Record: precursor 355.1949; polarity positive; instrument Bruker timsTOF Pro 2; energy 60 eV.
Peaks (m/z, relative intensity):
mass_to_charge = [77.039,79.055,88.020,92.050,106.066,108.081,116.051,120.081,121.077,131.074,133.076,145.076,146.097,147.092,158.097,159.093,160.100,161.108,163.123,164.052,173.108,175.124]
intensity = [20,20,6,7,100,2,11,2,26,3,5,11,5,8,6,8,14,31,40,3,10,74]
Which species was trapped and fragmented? [M+H]+. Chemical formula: C17H24F2N4O2. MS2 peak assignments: 163.123 C10H15N2+, 160.100 C10H12N2+, 145.076 C9H9N2+, 116.051 C5H7FNO+, 77.039 C3H6FO+. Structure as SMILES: Cc1ccc(CNC(=O)N2CCC(OC(F)F)C2)c(N2CCCC2)n1. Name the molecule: (3S)-3-(difluoromethoxy)-N-{[6-methyl-2-(pyrrolidin-1-yl)pyridin-3-yl]methyl}pyrrolidine-1-carboxamide.
